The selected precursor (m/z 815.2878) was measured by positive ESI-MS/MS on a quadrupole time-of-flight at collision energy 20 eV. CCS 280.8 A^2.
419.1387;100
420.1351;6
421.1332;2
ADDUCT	[2M+Na]+
FORMULA	C22H21FN2O4
RDBE	13
